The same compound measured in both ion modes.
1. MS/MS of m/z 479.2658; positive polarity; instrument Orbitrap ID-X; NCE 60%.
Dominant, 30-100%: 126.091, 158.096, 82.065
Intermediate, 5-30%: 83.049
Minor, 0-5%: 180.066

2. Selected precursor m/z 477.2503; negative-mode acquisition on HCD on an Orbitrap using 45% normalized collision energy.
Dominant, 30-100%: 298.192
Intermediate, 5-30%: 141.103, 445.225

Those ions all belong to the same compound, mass 478.2585 from 479.2658 as [M+H]+, 478.2576 from 477.2503 as [M-H]-.
Formula: C27H34N4O4
Fragments: from the [M+H]+ precursor, 158.096 C11H12N+; 126.091 C7H12NO+; 83.049 C5H7O+; 82.065 C5H8N+
Smiles: O=C(OC)c1c(C)[nH]c(C(=O)N2CCC(CC(=O)NCCc3c[nH]c4ccc(C)cc34)CC2)c1C
